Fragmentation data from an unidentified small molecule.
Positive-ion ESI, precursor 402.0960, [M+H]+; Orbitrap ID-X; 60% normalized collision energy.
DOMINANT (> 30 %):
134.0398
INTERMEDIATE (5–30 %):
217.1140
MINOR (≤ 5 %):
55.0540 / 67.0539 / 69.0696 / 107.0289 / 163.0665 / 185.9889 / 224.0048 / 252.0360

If [M+H]+ is correct, the neutral compound is 402.0960 - 1.0073 = 401.0887 Da.
91 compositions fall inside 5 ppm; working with C19H17ClFN5S (+2.5 ppm; RDBE 13).
Fragment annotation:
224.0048 C9H7ClN3S+, loss of C10H11FN2
217.1140 C13H14FN2+, loss of C6H4ClN3S
134.0398 C8H5FN+, loss of C11H13ClN4S
55.0540 C4H7+, loss of C15H11ClFN5S
Structure: N#Cc1cc(CN2CCC(Nc3ncnc4sc(Cl)cc34)CC2)ccc1F (C19H17ClFN5S).
How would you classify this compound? Organoheterocyclic compounds > Piperidines > Benzylpiperidines
